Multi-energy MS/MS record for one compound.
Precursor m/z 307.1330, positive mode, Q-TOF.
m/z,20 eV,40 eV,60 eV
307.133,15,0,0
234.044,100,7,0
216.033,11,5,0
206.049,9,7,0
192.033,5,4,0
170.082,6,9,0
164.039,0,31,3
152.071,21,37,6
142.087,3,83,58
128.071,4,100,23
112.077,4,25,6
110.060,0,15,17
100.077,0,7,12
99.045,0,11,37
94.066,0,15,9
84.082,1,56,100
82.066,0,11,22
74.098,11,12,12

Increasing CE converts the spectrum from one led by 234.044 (C8H12NO5S+) to one led by 84.082 (C5H10N+).
Adduct	[M+H]+
Formula	C12H22N2O5S
Smiles	CCN(CC)S(=O)(=O)CC(=O)N1CCCC(C(=O)O)C1
